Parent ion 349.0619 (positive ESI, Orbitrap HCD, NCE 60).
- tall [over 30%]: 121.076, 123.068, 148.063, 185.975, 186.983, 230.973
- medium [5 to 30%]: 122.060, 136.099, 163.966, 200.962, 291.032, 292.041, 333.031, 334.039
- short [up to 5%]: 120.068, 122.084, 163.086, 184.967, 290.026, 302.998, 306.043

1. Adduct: [M+H]+
2. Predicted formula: C16H14Cl2N4O
3. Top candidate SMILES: CN(C)c1ccc(NC(=O)c2cn3cc(Cl)cc(Cl)c3n2)cc1
